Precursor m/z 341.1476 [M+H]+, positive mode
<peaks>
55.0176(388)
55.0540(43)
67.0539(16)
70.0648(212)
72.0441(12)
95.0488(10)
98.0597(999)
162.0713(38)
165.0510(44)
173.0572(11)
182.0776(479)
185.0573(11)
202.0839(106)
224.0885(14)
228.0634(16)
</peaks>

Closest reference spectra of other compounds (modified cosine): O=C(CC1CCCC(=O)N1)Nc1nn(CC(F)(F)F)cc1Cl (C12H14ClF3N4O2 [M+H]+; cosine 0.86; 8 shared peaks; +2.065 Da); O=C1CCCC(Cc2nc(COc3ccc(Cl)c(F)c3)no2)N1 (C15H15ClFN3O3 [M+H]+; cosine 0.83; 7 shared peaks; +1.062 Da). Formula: C17H19F3N2O2. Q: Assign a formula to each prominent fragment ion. 202.0839 C10H11F3N+, 182.0776 C10H10F2N+, 165.0510 C10H7F2+, 162.0713 C10H9FN+, 98.0597 C5H8NO+, 70.0648 C4H8N+, 55.0540 C4H7+, 55.0176 C3H3O+. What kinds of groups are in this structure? amide; lactam; benzene ring; trifluoromethyl. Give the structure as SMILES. O=C1CCCC(CC(=O)N2CCc3cccc(C(F)(F)F)c3C2)N1. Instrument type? Orbitrap ID-X. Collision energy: NCE 60%.
